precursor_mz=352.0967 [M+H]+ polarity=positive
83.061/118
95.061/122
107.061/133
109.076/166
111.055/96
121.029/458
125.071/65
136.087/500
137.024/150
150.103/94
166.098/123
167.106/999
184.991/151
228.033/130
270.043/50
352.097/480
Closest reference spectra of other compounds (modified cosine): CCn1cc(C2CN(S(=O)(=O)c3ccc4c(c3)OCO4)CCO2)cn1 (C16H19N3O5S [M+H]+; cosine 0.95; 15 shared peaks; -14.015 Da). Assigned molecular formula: C15H17N3O5S. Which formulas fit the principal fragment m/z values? 228.033 C9H10NO4S+, 184.991 C7H5O4S+, 166.098 C8H12N3O+, 136.087 C7H10N3+, 121.029 C7H5O2+, 109.076 C6H9N2+, 107.061 C6H7N2+, 95.061 C5H7N2+. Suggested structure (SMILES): Cn1cc(C2CN(S(=O)(=O)c3ccc4c(c3)OCO4)CCO2)cn1. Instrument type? Bruker timsTOF Pro 2. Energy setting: stepped 20/40/60 eV. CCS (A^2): 180.4.
